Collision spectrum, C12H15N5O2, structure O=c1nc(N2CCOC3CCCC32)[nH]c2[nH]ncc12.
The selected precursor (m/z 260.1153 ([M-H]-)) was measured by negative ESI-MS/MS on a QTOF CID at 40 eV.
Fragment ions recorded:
<pre>
* 151.026/999
* 216.089/782 = C10H10N5O-
* 107.062/689
* 176.058/383 = C7H6N5O-
* 242.106/306 = C12H12N5O-
* 133.015/127 = C5HN4O-
* 173.082/85
* 188.057/71 = C8H6N5O-
* 164.057/69 = C6H6N5O-
* 133.051/67
* 173.087/63
* 106.029/58
</pre>
